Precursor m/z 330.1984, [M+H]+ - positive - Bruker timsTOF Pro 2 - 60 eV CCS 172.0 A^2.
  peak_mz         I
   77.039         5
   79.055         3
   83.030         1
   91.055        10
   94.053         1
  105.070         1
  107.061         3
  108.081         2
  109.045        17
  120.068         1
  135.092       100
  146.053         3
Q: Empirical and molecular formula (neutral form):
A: C19H24FN3O
Q: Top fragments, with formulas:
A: 109.045 C7H6F+; 91.055 C7H7+
Q: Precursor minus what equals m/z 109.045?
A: C12H19N3O
Q: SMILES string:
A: CC(CC(=O)NCc1cc2n(n1)CCCC2)Cc1cccc(F)c1
